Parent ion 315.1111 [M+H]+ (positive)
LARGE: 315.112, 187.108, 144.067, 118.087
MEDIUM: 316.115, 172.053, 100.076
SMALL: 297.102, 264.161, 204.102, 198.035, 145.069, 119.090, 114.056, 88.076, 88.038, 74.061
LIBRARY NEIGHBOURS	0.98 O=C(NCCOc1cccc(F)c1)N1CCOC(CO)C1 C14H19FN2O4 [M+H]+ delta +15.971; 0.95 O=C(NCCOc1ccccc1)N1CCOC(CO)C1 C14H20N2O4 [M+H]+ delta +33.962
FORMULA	C14H19ClN2O4
PRECURSOR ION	C14H20ClN2O4+
FRAGMENTS	187.108 C8H15N2O3+, 172.053 C8H11ClNO+, 144.067 C6H10NO3+, 118.087 C5H12NO2+, 100.076 C5H10NO+
SMILES	O=C(NCCOc1cccc(Cl)c1)N1CCOC(CO)C1
INSTRUMENT	Bruker timsTOF Pro 2
COLLISION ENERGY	20 eV
CCS	172.0
